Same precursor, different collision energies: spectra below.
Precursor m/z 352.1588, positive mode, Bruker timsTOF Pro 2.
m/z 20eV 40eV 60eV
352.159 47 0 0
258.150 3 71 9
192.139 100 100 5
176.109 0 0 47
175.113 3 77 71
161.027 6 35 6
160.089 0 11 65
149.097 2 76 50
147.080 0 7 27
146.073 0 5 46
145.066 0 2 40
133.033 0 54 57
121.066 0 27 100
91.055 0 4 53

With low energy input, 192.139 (C12H18NO+) is the prominent product ion; with high energy input, 121.066 (C8H9O+) is.
ADDUCT	[M+H]+
FRAGMENTS	258.150 C16H20NO2+; 192.139 C12H18NO+; 176.109 C8H18NOS+; 175.113 C12H15O+; 161.027 C6H9O3S+; 160.089 C11H12O+; 149.097 C10H13O+; 147.080 C10H11O+
FORMULA	C18H25NO4S
SMILES	COc1ccc2c(c1)CC(C)N(C(=O)CC1CCS(=O)(=O)C1)C2C
